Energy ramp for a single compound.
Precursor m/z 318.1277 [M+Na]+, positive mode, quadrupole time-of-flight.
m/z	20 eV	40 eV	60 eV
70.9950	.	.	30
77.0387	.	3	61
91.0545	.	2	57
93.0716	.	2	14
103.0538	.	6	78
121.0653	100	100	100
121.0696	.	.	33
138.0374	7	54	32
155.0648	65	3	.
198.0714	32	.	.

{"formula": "C13H20F3NO3", "smiles": "COC(=O)C1CCCCCC1NC(=O)CCC(F)(F)F", "name": "methyl 2-(4,4,4-trifluorobutanamido)cycloheptane-1-carboxylate"}
